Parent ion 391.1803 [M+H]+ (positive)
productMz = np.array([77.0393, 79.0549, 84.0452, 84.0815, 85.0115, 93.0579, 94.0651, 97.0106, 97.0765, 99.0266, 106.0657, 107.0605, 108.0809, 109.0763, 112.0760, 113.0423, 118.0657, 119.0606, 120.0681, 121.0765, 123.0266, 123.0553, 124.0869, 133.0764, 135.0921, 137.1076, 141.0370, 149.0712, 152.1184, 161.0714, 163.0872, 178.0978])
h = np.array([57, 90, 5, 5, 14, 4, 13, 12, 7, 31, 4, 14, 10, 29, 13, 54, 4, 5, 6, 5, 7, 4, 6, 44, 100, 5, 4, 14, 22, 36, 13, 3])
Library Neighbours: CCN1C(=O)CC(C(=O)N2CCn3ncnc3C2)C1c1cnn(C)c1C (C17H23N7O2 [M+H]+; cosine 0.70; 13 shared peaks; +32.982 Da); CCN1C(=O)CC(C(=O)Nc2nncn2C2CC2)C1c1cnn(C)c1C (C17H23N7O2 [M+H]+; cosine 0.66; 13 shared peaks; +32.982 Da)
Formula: C19H26N4O3S
Smiles: CCN1C(=O)CC(C(=O)NC(CO)c2sccc2C)C1c1cnn(C)c1C
Instrument: Bruker timsTOF Pro 2
Collision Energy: 60 eV
Ccs: 193.1
